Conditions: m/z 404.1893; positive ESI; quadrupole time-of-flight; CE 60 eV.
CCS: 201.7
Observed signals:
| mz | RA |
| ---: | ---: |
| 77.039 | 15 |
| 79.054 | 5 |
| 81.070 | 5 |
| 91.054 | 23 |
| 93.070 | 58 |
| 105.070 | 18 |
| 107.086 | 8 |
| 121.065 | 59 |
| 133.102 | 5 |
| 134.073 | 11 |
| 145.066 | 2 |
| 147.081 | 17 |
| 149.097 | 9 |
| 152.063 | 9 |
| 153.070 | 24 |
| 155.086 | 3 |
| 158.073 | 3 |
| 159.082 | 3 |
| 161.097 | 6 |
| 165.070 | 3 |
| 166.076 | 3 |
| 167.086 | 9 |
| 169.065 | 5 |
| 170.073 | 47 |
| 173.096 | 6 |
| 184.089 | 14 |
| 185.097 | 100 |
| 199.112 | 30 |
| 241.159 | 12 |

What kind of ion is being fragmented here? [M+H]+. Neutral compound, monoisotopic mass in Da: 403.1817. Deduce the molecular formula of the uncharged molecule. C22H29NO4S. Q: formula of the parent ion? C22H30NO4S+. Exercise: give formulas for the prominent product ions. 185.097 C13H13O+; 121.065 C8H9O+; 93.070 C7H9+. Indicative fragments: 77.039 = phenyl. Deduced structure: COc1ccc(C23CC4CC(CC(C(=O)NC5CCS(=O)(=O)C5)(C4)C2)C3)cc1.
